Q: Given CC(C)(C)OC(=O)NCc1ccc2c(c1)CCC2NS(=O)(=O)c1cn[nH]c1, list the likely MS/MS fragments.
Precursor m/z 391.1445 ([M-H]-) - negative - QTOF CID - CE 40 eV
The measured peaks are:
**> 30 %** 146.003 [C3H4N3O2S-] 291.094 [C13H15N4O2S-] 317.073 [C14H13N4O3S-]
**5–30 %** 67.031 [C3H3N2-] 77.966 [NO2S-] 118.991 129.984 [C3H2N2O2S-]
